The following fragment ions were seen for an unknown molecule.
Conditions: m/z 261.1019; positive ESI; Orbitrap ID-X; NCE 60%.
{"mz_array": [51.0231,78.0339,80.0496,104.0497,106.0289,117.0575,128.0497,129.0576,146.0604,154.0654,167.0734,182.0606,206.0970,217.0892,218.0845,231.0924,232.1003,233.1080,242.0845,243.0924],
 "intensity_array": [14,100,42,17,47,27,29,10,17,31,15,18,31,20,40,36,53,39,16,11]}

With [M+H]+ as the ion type, we get M = 261.1019 - 1.0073 = 260.0946.
5 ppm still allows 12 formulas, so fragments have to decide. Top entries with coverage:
C7H10F2N8O +0.2 ppm, 100%
C17H12N2O -1.3 ppm, 100%
C9H14ClFN6 -2.4 ppm, 45%
C10H9FN8 +4.6 ppm, 53%
Coverage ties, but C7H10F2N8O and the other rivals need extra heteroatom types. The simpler C17H12N2O is right (-1.3 ppm; RDBE 13).
Top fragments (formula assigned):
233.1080 C16H13N2+, loss of carbon monoxide (CO)
232.1003 C16H12N2+, loss of CHO
231.0924 C16H11N2+, loss of formaldehyde (CH2O)
182.0606 C12H8NO+, loss of C5H5N
154.0654 C11H8N+, loss of C6H5NO
128.0497 C9H6N+, loss of C8H7NO
106.0289 C6H4NO+, loss of C11H9N
80.0496 C5H6N+, loss of C12H7NO
78.0339 C5H4N+, loss of C12H9NO
Substructure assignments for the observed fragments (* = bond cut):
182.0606 *C(=O)C=Cc1ccc2ccccc2n1
154.0654 *C=Cc1ccc2ccccc2n1
128.0497 *c1ccc2ccccc2n1
106.0289 *C(=O)c1ccncc1
What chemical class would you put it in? Quinolines and derivatives
Hence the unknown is n1ccc(C(=O)C=Cc2ccc3ccccc3n2)cc1, corresponding to C17H12N2O.
